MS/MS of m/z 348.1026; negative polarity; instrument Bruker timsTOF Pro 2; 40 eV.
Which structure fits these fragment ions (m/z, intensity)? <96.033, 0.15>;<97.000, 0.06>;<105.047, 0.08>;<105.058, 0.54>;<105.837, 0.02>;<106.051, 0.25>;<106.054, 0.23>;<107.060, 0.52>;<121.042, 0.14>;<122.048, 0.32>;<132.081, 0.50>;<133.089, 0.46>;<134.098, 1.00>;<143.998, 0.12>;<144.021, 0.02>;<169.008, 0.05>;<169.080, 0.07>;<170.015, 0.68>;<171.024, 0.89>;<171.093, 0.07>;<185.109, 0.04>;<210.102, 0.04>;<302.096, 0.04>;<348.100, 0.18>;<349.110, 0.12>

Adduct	[M-H]-
Formula	C16H19N3O4S
Rdbe	9
Groups	carboxylic acid, aniline nitrogen, sulfonamide, benzene ring, imidazole
Smiles	CN(c1cccc(CCC(=O)O)c1)S(=O)(=O)c1cnc2n1CCC2
